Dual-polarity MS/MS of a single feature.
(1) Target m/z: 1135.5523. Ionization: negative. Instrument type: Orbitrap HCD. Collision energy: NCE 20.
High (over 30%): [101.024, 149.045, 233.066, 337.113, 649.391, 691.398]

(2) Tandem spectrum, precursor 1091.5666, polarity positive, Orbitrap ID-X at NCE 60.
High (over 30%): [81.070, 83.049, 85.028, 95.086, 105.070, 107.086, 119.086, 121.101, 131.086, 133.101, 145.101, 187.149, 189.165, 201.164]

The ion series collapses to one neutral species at 1090.5541 from 1135.5523 as [M+HCOO]-, 1090.5593 from 1091.5666 as [M+H]+.
Which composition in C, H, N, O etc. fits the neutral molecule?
C53H86O23
Interpreted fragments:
from the [M+HCOO]- precursor, 337.113 C13H21O10-, 233.066 C9H13O7-, 149.045 C5H9O5-, 101.024 C4H5O3-
What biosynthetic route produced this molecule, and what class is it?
Terpenoids > Triterpenoids
Any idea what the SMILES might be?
CC1OC(OC2C(OC(=O)C34CCC(C)(C)CC3C3=CCC5C6(C)CC(O)C(OC7OC(CO)C(O)C(O)C7O)C(C)(CO)C6CCC5(C)C3(C)CC4)OC(CO)C(O)C2O)C(O)C(O)C1OC1OCC(O)C(O)C1O
Compound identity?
Polygalasaponin F
Producer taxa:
Polygala japonica
